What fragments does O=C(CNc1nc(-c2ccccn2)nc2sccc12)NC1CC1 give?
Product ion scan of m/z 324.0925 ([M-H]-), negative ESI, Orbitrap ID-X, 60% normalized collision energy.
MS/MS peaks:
[81.9751,13],
[107.9908,100],
[121.9939,23],
[212.0282,10] = C11H6N3S-,
[226.0327,8],
[227.0387,14] = C11H7N4S-,
[241.0547,12] = C12H9N4S-
